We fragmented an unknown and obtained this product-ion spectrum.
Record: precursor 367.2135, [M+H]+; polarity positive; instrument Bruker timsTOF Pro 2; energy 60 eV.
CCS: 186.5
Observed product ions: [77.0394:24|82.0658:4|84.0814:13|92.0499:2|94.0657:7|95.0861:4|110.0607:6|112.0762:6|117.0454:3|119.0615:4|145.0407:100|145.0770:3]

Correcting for [M+H]+, the parent compound comes out at 367.2135 - 1.0073 = 366.2062 Da.
10 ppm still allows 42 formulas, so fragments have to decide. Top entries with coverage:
C18H27FN4O3 -1.4 ppm, 100%
C21H26N4O2 +1.8 ppm, 100%
C19H31N2O3P -2.7 ppm, 100%
Coverage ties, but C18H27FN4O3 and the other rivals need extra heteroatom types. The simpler C21H26N4O2 is right (+1.8 ppm; RDBE 11).
Subformula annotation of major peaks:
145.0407 C8H5N2O+, loss of C13H22N2O
119.0615 C7H7N2+, loss of C14H20N2O2
112.0762 C6H10NO+, loss of C15H17N3O
110.0607 C6H8NO+, loss of C15H19N3O
95.0861 C7H11+, loss of C14H16N4O2
94.0657 C6H8N+, loss of C15H19N3O2
84.0814 C5H10N+, loss of C16H17N3O2; tetrahydropyridinium (piperidine type)
82.0658 C5H8N+, loss of C16H19N3O2
77.0394 C6H5+, loss of C15H22N4O2; phenyl
Conclusion: N-[2-(cyclopent-1-en-1-yl)ethyl]-4-(3-phenyl-1,2,4-oxadiazol-5-yl)piperidine-1-carboxamide, C21H26N4O2, C(=O)(NCCC1=CCCC1)N1CCC(c2nc(-c3ccccc3)no2)CC1.
